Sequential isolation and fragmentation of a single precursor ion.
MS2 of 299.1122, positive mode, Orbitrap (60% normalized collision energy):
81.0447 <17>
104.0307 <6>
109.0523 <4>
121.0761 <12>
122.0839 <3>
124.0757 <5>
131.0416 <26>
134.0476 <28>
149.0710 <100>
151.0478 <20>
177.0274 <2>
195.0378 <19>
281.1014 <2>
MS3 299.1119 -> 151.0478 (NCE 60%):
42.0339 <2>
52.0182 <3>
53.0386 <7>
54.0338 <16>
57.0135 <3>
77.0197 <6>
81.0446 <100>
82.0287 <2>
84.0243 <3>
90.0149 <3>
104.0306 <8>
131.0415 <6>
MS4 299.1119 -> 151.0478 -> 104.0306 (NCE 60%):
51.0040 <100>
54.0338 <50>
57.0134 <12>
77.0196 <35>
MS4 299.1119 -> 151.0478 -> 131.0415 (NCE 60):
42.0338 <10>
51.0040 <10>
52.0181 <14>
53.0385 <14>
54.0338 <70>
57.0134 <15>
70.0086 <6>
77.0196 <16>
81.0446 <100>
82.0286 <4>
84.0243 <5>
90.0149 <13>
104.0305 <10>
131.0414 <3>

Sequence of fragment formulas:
C13H14F3N4O+ -(C8H8N2O)-> C5H6F3N2+ -(CH2FN)-> C4H4F2N+
C13H14F3N4O+ -(C8H8N2O)-> C5H6F3N2+ -(FH)-> C5H5F2N2+
1. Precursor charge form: [M+H]+
2. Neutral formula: C13H13F3N4O
3. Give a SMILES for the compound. CCc1ccncc1NC(=O)c1ccn(CC(F)(F)F)n1
